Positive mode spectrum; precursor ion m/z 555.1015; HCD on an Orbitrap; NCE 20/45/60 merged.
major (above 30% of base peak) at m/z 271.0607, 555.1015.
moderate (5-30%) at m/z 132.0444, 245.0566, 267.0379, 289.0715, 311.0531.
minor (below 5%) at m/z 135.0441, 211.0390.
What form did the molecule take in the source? [M+Na]+. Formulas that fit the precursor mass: C30H21N4O2PS (0.0 ppm), C27H20N2O10 (+0.9 ppm), C18H32Cl2F2O9S (+2.0 ppm), C16H22ClN10O7P (+4.5 ppm); 330 CHNOPSFCl formulas within 5 ppm. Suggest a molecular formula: C27H20N2O10. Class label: Benzenoids > Benzene and substituted derivatives > Diphenylethers. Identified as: Dethiosecoemestrin. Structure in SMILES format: COc1ccc(C(=O)OC2C=COC=C3C=C4C(=O)N(C)C(=O)C(=O)N4C32)cc1Oc1cc(C=O)ccc1O. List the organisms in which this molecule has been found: Aspergillus striatus, Aspergillus foveolatus.
